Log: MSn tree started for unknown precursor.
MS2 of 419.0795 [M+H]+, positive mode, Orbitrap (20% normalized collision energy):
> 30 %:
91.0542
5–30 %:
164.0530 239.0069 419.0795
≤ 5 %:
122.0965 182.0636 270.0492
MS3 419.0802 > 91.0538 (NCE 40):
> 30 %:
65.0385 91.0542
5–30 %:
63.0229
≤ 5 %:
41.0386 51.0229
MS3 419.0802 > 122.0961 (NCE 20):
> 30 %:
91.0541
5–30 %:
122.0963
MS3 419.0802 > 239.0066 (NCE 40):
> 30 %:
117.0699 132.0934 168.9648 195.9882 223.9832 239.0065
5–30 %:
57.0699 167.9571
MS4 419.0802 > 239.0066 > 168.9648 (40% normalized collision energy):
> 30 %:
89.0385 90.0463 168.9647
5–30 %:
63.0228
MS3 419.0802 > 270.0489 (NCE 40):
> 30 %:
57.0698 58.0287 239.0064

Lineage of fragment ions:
C20H24BrN2OS+ -(C13H17BrN2OS)-> C7H7+
C20H24BrN2OS+ -(C12H12BrNOS)-> C8H12N+
C20H24BrN2OS+ -(C9H12N2S)-> C11H12BrO+
- Empirical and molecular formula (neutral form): C20H23BrN2OS
- Any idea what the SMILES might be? CN(Cc1ccccc1)C(=S)NC(=O)c1ccc(C(C)(C)C)c(Br)c1
